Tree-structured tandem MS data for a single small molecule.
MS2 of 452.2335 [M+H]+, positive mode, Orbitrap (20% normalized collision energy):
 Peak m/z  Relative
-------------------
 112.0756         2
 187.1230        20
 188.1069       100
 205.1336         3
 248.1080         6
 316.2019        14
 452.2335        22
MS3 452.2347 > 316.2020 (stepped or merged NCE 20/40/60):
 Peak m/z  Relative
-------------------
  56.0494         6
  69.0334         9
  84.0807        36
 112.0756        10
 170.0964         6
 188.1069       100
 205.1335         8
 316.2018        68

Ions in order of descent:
C26H31FN3O3+ -(C8H5FO)-> C18H26N3O2+
- Formula: C26H30FN3O3
- 2D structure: c1ccc(C(CN2CCCC2=O)NC(=O)C2CCCN(C(=O)Cc3ccc(F)cc3)C2)cc1
